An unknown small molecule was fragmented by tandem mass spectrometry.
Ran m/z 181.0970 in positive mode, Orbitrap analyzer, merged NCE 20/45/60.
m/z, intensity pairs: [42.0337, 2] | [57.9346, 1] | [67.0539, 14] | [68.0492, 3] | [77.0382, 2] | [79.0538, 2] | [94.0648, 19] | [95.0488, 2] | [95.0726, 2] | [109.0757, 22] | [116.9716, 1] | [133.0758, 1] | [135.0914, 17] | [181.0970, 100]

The [M+H]+ assignment implies a neutral mass of 181.0970 - 1.0073 = 180.0897 Da.
Mass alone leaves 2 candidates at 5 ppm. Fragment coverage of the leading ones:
C9H12N2O2 -0.9 ppm, 97%
C4H13ClN6 +3.9 ppm, 2%
Result: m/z 109.0757 explained (C6H9N2+, C9H12N2O2); not explained (C4H13ClN6).
Highest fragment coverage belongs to C9H12N2O2, which deviates by -0.9 ppm and has RDBE 5.
Sub-formulas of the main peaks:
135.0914 C8H11N2+, loss of formic acid (or H2O + CO) (CH2O2)
109.0757 C6H9N2+, loss of C3H4O2
94.0648 C6H8N+, loss of C3H5NO2
67.0539 C5H7+, loss of C4H6N2O2
Compound: Cc1nc2c([nH]1)CC(C(=O)O)CC2; Formula: C9H12N2O2
